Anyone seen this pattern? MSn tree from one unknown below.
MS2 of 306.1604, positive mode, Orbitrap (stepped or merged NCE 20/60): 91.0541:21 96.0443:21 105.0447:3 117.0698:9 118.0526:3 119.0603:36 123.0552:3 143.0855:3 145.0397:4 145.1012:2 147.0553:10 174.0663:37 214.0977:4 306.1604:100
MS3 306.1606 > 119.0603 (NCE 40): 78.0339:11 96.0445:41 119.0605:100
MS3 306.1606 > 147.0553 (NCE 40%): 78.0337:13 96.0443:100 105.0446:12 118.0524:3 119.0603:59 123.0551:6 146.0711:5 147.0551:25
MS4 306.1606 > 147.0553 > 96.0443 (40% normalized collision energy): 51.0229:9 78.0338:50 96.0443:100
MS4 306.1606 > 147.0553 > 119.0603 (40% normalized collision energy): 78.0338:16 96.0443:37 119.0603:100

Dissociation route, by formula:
C19H20N3O+ -(C12H13NO)-> C7H7N2+
C19H20N3O+ -(C11H13N)-> C8H7N2O+ -(C3HN)-> C5H6NO+
C19H20N3O+ -(C11H13N)-> C8H7N2O+ -(CO)-> C7H7N2+
Q: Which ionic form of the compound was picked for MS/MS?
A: [M+H]+
Q: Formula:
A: C19H19N3O
Q: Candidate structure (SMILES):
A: O=C(c1cnc2ccccn12)N1CCC(Cc2ccccc2)C1
